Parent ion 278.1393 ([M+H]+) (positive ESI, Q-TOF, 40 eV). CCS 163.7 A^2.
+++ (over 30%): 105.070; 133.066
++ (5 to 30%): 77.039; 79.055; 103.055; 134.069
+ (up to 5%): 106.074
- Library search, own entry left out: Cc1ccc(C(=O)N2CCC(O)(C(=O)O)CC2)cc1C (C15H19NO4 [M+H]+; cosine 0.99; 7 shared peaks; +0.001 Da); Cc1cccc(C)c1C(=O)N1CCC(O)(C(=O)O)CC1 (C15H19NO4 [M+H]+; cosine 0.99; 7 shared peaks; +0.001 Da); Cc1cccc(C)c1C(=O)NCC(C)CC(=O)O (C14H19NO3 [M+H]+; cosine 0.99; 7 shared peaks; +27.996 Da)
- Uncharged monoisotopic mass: 277.1314
- Which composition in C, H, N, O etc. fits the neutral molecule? C15H19NO4
- Which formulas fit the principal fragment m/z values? 133.066 C9H9O+; 105.070 C8H9+; 79.055 C6H7+
- The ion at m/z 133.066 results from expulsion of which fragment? C6H11NO3
- functional_groups: carboxylic acid; amide; alcohol; benzene ring; piperidine
- Resolved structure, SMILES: Cc1ccc(C(=O)N2CCC(O)(C(=O)O)CC2)c(C)c1
